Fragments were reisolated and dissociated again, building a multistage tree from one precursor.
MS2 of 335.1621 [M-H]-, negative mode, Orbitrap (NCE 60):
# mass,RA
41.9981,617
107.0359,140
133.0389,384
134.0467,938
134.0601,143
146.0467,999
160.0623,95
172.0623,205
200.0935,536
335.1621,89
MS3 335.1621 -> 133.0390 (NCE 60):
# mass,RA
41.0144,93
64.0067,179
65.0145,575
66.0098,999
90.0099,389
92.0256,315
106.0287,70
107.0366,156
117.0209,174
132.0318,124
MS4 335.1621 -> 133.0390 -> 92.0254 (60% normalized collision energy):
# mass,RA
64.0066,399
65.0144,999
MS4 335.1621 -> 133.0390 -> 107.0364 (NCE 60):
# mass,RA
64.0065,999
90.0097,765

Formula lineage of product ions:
C18H19N6O- -(C13H16NO)-> C5H3N5- -(CHN2)-> C4H2N3-
C18H19N6O- -(C13H16NO)-> C5H3N5- -(CN)-> C4H3N4-
Molecular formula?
C18H20N6O
2D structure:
Cc1ccccc1C(=O)NC1CCN(c2ncnc3nc[nH]c23)CC1
